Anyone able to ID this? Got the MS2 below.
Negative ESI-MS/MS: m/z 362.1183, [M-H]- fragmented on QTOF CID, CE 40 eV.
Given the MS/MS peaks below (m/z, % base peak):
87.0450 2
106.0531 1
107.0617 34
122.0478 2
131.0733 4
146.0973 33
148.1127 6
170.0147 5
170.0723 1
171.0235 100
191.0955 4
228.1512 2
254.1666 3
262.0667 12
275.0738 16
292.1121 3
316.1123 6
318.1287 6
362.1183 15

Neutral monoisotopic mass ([M-H]-): 362.1183 + 1.0073 = 363.1256 Da
Entry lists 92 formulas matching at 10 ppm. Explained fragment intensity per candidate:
C15H15F2N7O2 +0.1 ppm, 87%
C17H21N3O4S +0.8 ppm, 93%
C12H22ClN7O2S +3.2 ppm, 90%
C11H22N7O3PS +3.7 ppm, 91%
Coverage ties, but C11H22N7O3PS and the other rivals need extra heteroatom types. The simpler C17H21N3O4S is right (+0.8 ppm; RDBE 9).
Assign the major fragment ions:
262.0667 C12H12N3O2S-, loss of C5H8O2
171.0235 C6H7N2O2S-, loss of C11H13NO2
148.1127 C10H14N-, loss of C7H6N2O4S
146.0973 C10H12N-, loss of C7H8N2O4S
107.0617 C6H7N2-, loss of C11H13NO4S
Everything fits CCC(Cc1ccc(NS(=O)(=O)c2cnc3n2CCC3)cc1)C(=O)O, a C17H21N3O4S molecule.
